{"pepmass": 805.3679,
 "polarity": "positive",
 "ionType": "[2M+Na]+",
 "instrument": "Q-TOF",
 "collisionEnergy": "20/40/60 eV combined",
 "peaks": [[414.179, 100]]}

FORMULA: C23H25N3O3
PRECURSOR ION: C46H50N6NaO6+
